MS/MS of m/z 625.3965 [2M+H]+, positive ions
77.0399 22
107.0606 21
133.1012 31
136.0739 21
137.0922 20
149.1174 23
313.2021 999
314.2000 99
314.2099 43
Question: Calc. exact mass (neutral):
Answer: 312.1950
Question: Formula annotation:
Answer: C18H24N4O
Question: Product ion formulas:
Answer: 313.2021 C18H25N4O+, 133.1012 C10H13+
Question: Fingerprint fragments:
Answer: 77.0399 = phenyl
Question: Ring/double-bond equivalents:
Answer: 9
Question: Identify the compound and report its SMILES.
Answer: CCc1ccc(CCNC(=O)C2CCCc3nnn(C)c32)cc1
Question: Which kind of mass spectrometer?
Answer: Bruker timsTOF Pro 2
Question: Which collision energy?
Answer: 60 eV
Question: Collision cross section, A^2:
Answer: 264.8
